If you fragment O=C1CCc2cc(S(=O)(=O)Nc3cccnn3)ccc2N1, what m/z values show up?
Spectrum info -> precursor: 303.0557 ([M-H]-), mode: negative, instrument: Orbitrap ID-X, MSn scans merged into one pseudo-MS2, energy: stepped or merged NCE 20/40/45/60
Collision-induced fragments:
peak             m/z              Abundance [%]
==================================================
1                94.0408          22
2                116.0506         6
3                144.0454         33
4                146.0611         35
5                210.0229         13
6                212.0829         12
7                239.0932         5
8                303.0551         100
